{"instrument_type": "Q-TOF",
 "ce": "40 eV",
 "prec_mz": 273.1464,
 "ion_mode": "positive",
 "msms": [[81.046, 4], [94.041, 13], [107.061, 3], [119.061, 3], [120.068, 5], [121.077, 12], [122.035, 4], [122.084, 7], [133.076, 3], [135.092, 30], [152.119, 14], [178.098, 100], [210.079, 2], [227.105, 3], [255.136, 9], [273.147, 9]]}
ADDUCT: [M+H]+
NEUTRAL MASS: 272.1386
PRECURSOR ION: C13H17N6O+
FRAGMENTS: 178.098 C9H12N3O+; 152.119 C8H14N3+; 135.092 C8H11N2+; 121.077 C7H9N2+; 94.041 C4H4N3+
FORMULA: C13H16N6O
RDBE: 9
GROUPS: amide; aniline nitrogen; imidazole
SMILES: Nc1nccnc1C(=O)NCC1CCn2ccnc2C1
